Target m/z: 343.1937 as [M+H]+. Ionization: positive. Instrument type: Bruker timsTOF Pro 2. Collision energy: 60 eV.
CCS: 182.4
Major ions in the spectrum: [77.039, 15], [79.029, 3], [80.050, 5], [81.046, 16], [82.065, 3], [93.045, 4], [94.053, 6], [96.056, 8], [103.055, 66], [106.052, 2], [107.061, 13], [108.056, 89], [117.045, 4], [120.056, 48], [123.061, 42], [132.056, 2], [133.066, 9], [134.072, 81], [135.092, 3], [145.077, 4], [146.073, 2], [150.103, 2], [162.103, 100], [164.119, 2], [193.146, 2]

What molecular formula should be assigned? C19H23FN4O. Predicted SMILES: CC(C(=O)N(C)C1CCCN(c2cccnn2)C1)c1cccc(F)c1.
